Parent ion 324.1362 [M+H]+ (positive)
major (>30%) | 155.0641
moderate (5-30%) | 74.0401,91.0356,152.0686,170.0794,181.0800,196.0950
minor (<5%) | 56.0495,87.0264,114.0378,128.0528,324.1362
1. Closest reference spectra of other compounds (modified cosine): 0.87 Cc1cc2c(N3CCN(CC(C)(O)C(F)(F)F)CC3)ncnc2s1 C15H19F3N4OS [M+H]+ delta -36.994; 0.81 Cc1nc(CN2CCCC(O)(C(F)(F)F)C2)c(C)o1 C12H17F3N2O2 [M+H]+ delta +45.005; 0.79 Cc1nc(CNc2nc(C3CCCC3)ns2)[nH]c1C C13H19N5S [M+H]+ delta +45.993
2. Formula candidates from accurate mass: C12H19F2N3O5 (-1.1 ppm), C12H23Cl2N5O (+3.0 ppm), C13H20F3N3OS (+3.1 ppm), C11H23ClN5O2P (+3.5 ppm), C11H17N9OS (+3.9 ppm); 22 CHNOPSFCl formulas within 5 ppm
3. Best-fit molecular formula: C13H20F3N3OS
4. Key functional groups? alcohol; tertiary amine; piperazine; thiazole; trifluoromethyl
5. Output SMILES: CCc1cnc(N2CCN(CC(C)(O)C(F)(F)F)CC2)s1
6. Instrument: Orbitrap ID-X
7. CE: NCE 45
